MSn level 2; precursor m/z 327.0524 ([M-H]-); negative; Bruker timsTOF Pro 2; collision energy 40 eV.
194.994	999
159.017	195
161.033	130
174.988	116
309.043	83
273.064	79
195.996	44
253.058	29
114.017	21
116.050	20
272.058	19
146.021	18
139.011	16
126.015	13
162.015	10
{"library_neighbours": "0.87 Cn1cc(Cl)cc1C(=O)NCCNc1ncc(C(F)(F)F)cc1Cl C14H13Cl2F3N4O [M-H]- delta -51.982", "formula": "C15H12ClF3N2O", "fragments": "309.043 C15H9ClF3N2-, 194.994 C6H3ClF3N2-, 174.988 C6H2ClF2N2-, 161.033 C6H4F3N2-, 159.017 C6H2F3N2-", "groups": "alcohol, benzene ring, pyridine, trifluoromethyl, aryl chloride", "smiles": "OC1Cc2ccccc2C1Nc1ncc(C(F)(F)F)cc1Cl"}
